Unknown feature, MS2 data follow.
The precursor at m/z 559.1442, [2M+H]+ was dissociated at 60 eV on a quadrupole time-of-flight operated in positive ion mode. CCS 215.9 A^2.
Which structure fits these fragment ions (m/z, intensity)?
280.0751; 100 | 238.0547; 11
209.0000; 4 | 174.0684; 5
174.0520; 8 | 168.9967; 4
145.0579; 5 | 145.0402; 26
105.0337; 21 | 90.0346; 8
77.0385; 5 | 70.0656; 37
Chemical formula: C12H13N3O3S. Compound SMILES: O=S(=O)(c1cccc(-c2nnco2)c1)N1CCCC1.
